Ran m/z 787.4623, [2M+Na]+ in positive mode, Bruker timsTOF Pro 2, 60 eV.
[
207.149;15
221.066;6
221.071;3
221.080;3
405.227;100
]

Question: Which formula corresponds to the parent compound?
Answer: C22H30N4O2
Question: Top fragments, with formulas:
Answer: 405.227 C22H30N4NaO2+; 221.071 C14H9N2O+; 207.149 C12H19N2O+
Question: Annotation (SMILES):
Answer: C1(C)CN(C2CCOCC2)CCN1C(=O)NCCc1ccc2ccccc2n1
